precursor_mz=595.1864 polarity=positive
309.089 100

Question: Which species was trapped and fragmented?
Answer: [2M+Na]+
Question: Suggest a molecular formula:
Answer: C12H18N2O4S
Question: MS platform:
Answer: Bruker timsTOF Pro 2
Question: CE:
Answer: 20 eV
Question: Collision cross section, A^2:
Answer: 228.9
